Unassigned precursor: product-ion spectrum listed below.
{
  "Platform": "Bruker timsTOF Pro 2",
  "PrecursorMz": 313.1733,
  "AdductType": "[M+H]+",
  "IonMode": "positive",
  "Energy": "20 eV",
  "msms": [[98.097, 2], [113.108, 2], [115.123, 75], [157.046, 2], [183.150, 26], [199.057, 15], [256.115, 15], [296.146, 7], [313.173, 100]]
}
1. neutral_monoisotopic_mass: 312.1649
2. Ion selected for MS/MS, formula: C16H23F2N2O2+
3. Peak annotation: 296.146 C16H20F2NO2+; 256.115 C13H16F2NO2+; 199.057 C10H9F2O2+; 183.150 C10H19N2O+; 115.123 C6H15N2+
4. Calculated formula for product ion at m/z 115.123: C6H15N2+
5. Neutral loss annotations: H3N (ammonia) to 296.146
6. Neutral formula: C16H22F2N2O2
7. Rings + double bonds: 6
8. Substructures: amide; secondary amine; benzene ring; piperazine; aryl fluoride
9. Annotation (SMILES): CC1CN(C(=O)CCCOc2ccc(F)cc2F)CC(C)N1
10. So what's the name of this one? 4-(2,4-difluorophenoxy)-1-(3,5-dimethylpiperazin-1-yl)butan-1-one
